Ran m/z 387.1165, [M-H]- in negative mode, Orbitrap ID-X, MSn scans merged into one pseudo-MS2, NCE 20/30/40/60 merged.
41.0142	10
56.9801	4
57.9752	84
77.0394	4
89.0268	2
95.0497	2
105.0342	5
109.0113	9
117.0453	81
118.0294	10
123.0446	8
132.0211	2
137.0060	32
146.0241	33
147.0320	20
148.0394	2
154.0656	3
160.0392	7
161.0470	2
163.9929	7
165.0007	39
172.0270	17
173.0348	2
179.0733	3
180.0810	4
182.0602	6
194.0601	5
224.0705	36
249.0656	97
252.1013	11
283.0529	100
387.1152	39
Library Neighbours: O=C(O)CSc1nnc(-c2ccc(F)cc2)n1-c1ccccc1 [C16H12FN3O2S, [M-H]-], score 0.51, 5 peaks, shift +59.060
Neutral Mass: 388.1245
Candidate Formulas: C15H24N4O4S2 (-0.3 ppm), C23H20N2O2S (-2.0 ppm), C12H25N2O10P (-2.3 ppm), C24H21O3P (+2.4 ppm); 74 CHNOPSFCl formulas within 5 ppm
Formula: C23H20N2O2S
Fragments: 77.0394 C6H5-
Smiles: Oc1ccc(-c2csc(=Nc3ccccc3)n2CCc2ccccc2)c(O)c1
